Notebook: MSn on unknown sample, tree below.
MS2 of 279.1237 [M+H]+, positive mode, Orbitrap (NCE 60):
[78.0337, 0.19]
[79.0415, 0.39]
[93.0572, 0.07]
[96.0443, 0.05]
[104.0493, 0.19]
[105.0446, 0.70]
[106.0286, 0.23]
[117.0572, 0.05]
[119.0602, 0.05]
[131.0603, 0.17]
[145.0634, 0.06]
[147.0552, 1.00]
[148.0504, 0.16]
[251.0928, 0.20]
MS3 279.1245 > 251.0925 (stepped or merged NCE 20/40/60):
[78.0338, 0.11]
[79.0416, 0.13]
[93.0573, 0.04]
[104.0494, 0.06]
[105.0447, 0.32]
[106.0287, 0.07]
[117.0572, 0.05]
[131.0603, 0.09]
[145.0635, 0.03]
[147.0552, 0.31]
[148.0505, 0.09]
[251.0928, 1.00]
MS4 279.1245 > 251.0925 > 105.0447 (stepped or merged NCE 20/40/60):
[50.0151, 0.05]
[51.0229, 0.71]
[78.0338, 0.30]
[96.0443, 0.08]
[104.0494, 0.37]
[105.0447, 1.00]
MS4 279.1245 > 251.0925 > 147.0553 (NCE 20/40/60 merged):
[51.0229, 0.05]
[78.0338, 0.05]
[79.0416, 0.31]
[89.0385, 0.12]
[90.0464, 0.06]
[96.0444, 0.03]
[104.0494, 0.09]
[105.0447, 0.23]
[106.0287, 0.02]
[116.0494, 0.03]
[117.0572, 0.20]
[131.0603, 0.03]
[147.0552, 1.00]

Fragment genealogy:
C16H15N4O+ -(C2H4)-> C14H11N4O+ -(C8H6N2O)-> C6H5N2+
{"formula": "C16H14N4O", "smiles": "c1cc(-c2nc(C3(c4ccncc4)CCC3)no2)ccn1"}
